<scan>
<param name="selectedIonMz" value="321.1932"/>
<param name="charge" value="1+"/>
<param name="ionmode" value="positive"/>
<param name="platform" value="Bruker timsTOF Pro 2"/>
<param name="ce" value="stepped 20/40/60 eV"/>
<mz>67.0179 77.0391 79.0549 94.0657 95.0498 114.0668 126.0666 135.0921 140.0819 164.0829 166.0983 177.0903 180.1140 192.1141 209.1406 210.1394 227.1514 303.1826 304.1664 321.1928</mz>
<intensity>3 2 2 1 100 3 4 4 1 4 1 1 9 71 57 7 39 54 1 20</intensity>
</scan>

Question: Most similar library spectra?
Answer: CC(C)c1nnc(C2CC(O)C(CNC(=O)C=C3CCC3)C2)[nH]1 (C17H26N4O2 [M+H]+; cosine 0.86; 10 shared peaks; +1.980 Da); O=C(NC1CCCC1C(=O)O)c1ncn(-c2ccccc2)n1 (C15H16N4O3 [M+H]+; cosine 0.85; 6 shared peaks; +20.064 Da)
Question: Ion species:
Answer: [M+H]+
Question: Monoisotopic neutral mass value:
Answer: 320.1848
Question: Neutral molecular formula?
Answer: C16H24N4O3
Question: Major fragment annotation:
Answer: 303.1826 C16H23N4O2+, 227.1514 C10H19N4O2+, 209.1406 C10H17N4O+, 192.1141 C10H14N3O+, 180.1140 C9H14N3O+, 164.0829 C8H10N3O+, 126.0666 C5H8N3O+, 95.0498 C6H7O+
Question: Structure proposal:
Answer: Cn1nc(C2CC(O)C(CNC(=O)C=C3CCC3)C2)n(C)c1=O
